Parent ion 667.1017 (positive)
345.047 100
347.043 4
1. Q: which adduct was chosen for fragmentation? [2M+Na]+
2. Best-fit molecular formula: C13H14N4O2S2
3. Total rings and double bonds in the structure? 9
4. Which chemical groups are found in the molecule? thioether; thiophene
5. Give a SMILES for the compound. Cc1ccsc1-c1nnc(SCc2noc(C(C)C)n2)o1
6. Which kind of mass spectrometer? Bruker timsTOF Pro 2
7. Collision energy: 20/40/60 eV combined
8. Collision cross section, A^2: 241.0
